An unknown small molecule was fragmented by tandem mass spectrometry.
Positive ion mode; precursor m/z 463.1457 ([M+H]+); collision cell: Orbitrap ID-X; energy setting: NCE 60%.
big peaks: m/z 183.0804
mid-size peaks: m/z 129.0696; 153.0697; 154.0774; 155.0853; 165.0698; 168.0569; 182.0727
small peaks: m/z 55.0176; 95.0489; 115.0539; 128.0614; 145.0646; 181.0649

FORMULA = C21H20F6N2O3
SMILES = O=C(OC(C(F)(F)F)C(F)(F)F)N1CCN(Cc2cccc(Oc3ccccc3)c2)CC1
